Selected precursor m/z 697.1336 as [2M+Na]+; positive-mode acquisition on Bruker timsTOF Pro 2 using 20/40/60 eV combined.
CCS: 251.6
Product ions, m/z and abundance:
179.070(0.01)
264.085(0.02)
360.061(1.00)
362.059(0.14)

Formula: C16H16ClNO5. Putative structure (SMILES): c1cc(OC)c(Cl)cc1N(C)C(=O)c1ccoc1CC(=O)OC.
